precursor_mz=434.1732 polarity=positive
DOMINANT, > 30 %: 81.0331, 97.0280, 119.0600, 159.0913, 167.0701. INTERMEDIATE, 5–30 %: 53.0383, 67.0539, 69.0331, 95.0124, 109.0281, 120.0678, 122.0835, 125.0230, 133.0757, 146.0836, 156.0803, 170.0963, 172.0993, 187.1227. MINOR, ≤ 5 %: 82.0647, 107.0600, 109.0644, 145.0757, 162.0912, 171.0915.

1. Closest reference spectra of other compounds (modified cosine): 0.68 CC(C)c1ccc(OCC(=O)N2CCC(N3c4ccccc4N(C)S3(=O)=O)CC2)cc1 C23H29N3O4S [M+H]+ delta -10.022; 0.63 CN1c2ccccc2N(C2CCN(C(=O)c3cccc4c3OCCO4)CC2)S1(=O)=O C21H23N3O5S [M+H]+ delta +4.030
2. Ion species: [M+H]+
3. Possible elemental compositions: C22H28NO6P (+1.2 ppm), C24H23F4NO2 (-1.3 ppm), C20H30F2NO3PS (+1.7 ppm), C21H27N3O5S (-2.8 ppm), C19H26F3N3O3S (+2.8 ppm); 85 CHNOPSFCl formulas within 5 ppm
4. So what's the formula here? C21H27N3O5S
5. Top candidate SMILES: CC(C)OCc1ccc(C(=O)N2CCC(N3c4ccccc4N(C)S3(=O)=O)CC2)o1
6. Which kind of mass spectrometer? Orbitrap ID-X
7. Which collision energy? 60% (normalized)
